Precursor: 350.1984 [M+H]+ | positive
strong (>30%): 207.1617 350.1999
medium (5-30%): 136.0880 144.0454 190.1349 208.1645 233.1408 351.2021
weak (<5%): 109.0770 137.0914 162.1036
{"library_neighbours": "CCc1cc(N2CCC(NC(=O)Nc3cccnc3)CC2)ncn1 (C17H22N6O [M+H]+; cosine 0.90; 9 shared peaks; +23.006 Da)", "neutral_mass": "349.1903", "candidate_formulas": "C20H23N5O (+2.5 ppm), C11H26F3N5O4 (-7.3 ppm), C13H28N5O4P (+9.3 ppm); 27 CHNOPSFCl formulas within 10 ppm", "formula": "C20H23N5O", "smiles": "Cc1cc(N2CCC(NC(=O)c3cc4ccccc4[nH]3)CC2)nc(C)n1", "instrument": "Bruker timsTOF Pro 2", "collision_energy": "20/40/60 eV combined", "ccs": "196.8"}
